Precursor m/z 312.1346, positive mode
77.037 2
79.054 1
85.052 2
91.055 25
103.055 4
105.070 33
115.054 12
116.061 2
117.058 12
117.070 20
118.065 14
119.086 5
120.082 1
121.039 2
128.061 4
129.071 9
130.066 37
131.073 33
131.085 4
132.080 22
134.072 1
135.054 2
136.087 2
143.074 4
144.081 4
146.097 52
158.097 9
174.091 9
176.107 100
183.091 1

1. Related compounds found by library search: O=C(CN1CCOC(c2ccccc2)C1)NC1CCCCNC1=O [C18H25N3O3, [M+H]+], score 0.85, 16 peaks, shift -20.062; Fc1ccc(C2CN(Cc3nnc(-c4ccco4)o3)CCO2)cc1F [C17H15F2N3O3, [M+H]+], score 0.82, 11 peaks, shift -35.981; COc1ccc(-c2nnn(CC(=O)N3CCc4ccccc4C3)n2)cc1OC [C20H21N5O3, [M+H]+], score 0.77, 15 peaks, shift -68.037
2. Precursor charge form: [M+H]+
3. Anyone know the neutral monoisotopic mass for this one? 311.1270
4. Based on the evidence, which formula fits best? C17H17N3O3
5. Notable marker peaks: 91.055 = benzyl/tropylium
6. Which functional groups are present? tertiary amine; benzene ring; morpholine; furan
7. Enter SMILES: c1ccc(C2CN(Cc3nc(-c4ccoc4)no3)CCO2)cc1
8. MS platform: Bruker timsTOF Pro 2
9. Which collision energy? 40 eV
10. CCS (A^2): 172.2
